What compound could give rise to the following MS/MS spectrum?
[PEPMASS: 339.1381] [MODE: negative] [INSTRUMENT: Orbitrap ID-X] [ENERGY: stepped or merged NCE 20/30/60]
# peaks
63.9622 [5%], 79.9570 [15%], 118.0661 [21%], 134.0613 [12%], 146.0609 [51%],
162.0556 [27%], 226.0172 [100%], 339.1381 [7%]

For [M-H]- the neutral molecule weighs 339.1381 + 1.0073 = 340.1454.
Mass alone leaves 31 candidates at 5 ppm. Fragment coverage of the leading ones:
C19H21ClN4 -0.3 ppm, 58%
C9H19ClF2N10 +0.9 ppm, 58%
C16H24N2O4S -0.9 ppm, 100%
C17H17FN6O +1.7 ppm, 80%
Flag: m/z 79.9570 has no C17H17FN6O-derived formula; C16H24N2O4S gives O3S-.
Consensus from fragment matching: C16H24N2O4S (-0.9 ppm error, RDBE 6).
Peak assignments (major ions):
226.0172 C9H8NO4S-, loss of C7H15N
162.0556 C9H8NO2-, loss of C7H15NO2S
146.0609 C9H8NO-, loss of C7H15NO3S
134.0613 C8H8NO-, loss of C8H15NO3S
118.0661 C8H8N-, loss of C8H15NO4S
79.9570 O3S-, loss of C16H23N2O
63.9622 O2S-, loss of C16H23N2O2
Annotated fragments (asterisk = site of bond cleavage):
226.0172 *S(=O)(=O)Nc1cccc(CCC(=O)O)c1
162.0556 *Nc1cccc(CCC(=O)O)c1
146.0609 *Nc1cccc(CCC(*)=O)c1
118.0661 *CCc1cccc(N*)c1
These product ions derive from CN(C1CCCCC1)S(=O)(=O)Nc1cccc(CCC(=O)O)c1, molecular formula C16H24N2O4S.
